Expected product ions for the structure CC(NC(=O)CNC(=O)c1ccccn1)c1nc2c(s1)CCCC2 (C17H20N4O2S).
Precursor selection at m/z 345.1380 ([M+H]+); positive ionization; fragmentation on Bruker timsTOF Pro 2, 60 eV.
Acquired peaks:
     m/z (Th) INTENSITY (%)           ion
      70.9954             4
      77.0389            15
      78.0342            15        C5H4N+
      79.0545            33
      85.0109             6
     106.0292             7       C6H4NO+
     111.0269             2
     113.0424            11
     124.0219             4       C6H6NS+
     135.0557             4      C7H7N2O+
     138.0376            66       C7H8NS+
     140.0338             4
     166.0691           100      C9H12NS+
     168.0668             5
Collision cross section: 179.7
